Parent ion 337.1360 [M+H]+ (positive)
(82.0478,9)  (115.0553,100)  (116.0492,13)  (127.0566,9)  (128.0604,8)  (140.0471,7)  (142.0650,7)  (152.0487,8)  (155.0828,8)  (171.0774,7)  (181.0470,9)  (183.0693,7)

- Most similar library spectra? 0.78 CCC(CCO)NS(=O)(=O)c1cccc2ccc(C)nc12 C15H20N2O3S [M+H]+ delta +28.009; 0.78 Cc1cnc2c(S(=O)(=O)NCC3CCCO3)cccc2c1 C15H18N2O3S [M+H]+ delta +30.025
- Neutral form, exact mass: 336.1285
- Formula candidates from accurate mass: C17H18F2N2O3 (+0.5 ppm), C13H22F5O2P (+2.9 ppm), C14H25ClF4S (-4.3 ppm), C25H17F (-8.0 ppm); 63 CHNOPSFCl formulas within 10 ppm
- Best-fit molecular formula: C17H18F2N2O3
- What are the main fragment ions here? 152.0487 C11H6N+, 142.0650 C10H8N+, 116.0492 C8H6N+, 82.0478 C2H6F2N+
- Moieties: amide, alcohol, benzene ring
- Proposed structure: CC(O)CN(CC(F)F)C(=O)c1noc2c1CCc1ccccc1-2
- Instrument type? Bruker timsTOF Pro 2
- Collision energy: 60 eV
- CCS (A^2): 177.7
